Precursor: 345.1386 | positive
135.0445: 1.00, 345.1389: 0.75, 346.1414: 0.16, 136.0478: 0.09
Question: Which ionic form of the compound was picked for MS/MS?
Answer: [M+H]+
Question: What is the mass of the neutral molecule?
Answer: 344.1307
Question: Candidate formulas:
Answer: C17H20N4O2S (+1.8 ppm), C22H17FN2O (-3.4 ppm), C19H21ClN2O2 (+6.3 ppm); 72 CHNOPSFCl formulas within 10 ppm
Question: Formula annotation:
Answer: C17H20N4O2S
Question: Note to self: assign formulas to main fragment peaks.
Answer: 135.0445 C8H7O2+
Question: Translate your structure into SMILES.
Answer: C1CN(C(=O)c2ccc(OC)cc2)CCN1c1nc(C2CC2)ns1
Question: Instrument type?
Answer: Bruker timsTOF Pro 2
Question: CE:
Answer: 20 eV
Question: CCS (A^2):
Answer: 188.3
